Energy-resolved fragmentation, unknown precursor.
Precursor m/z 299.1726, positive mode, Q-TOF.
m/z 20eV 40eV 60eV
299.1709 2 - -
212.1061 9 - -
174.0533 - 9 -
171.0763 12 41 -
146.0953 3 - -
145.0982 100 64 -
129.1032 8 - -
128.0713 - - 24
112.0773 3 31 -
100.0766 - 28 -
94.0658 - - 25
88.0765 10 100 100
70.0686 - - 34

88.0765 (C4H10NO+) becomes the base peak at high energy, while 145.0982 (C6H13N2O2+) holds that role at low energy.
adduct	[M+H]+
formula	C13H22N4O4
smiles	CC1NC(=O)CCC1NC(=O)NCC(=O)N1CCOCC1
